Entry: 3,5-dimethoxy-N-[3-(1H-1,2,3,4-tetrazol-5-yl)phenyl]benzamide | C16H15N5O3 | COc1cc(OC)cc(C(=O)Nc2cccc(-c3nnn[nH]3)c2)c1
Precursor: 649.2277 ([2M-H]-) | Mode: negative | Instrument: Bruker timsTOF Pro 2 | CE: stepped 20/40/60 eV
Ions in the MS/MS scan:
abundant [> 30 %]:
296.1051 324.1119
less abundant [5–30 %]:
253.0740 268.0989
low abundance [≤ 5 %]:
238.0510
Collision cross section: 261.9
